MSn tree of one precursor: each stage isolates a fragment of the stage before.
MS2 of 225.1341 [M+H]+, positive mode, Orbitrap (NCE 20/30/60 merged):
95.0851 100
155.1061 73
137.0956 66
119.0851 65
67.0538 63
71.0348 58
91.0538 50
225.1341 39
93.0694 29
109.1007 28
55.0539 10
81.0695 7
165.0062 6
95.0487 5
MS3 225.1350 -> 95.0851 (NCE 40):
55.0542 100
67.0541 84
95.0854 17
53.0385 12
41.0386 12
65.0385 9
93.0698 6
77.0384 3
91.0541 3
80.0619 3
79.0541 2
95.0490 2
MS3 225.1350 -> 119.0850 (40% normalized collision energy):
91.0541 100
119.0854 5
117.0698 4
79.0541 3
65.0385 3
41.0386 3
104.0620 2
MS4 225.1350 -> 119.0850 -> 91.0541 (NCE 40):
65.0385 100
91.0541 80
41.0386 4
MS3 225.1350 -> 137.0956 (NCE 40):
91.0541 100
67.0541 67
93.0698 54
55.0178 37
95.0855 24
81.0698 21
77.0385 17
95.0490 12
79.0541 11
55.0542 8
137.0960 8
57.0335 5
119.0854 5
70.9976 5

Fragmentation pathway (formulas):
C10H17N4O2+ -(C3H6N4O2)-> C7H11+
C10H17N4O2+ -(CH6N4O2)-> C9H11+ -(C2H4)-> C7H7+
C10H17N4O2+ -(CH4N4O)-> C9H13O+
Best-fit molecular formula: C10H16N4O2. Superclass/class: Tetrazoles. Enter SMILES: O=C(O)CC1(Cn2cnnn2)CCCCC1.
